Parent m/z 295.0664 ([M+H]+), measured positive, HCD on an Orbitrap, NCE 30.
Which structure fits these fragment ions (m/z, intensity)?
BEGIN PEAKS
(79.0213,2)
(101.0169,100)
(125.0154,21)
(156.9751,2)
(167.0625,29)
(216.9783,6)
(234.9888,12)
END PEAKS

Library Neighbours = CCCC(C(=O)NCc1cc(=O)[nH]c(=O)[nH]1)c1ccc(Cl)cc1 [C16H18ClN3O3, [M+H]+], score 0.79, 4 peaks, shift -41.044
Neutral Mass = 294.0594
Formula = C14H15ClN2OS
Fragments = 167.0625 C10H12Cl+; 125.0154 C7H6Cl+; 101.0169 C3H5N2S+
